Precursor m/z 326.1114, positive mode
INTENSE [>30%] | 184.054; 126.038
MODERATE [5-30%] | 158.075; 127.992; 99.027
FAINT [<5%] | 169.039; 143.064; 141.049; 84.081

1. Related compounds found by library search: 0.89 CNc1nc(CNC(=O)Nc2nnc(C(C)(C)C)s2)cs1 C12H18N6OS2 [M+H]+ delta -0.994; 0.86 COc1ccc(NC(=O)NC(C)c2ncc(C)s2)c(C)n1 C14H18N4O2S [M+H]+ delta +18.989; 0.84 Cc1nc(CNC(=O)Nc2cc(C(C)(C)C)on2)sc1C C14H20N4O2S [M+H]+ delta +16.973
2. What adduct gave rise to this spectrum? [M+H]+
3. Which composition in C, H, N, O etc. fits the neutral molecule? C13H19N5OS2
4. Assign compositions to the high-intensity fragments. 184.054 C7H10N3OS+; 127.992 C3H2N3OS+; 126.038 C6H8NS+
5. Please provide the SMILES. CCc1cnc(CNC(=O)Nc2nnc(C(C)(C)C)s2)s1
6. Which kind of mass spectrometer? Bruker timsTOF Pro 2
7. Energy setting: 40 eV
8. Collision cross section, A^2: 181.7
